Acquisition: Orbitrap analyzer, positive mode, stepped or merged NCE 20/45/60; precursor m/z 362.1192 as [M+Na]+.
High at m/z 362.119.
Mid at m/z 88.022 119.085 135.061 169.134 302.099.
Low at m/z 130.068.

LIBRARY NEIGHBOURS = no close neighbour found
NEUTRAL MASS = 339.1304
CANDIDATE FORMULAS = C18H15F2N5 (+1.3 ppm), C17H22FNO3S (-1.4 ppm), C11H23FN5O2PS (+1.7 ppm), C10H19F2N7O2S (+3.2 ppm), C17H20ClF2N3 (-4.1 ppm); 24 CHNOPSFCl formulas within 5 ppm
FORMULA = C17H22FNO3S
PRECURSOR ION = C17H22FNNaO3S+
RDBE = 7
SMILES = CC(=O)OC(C)(C)C(=O)N1CCSC(c2ccccc2F)CC1
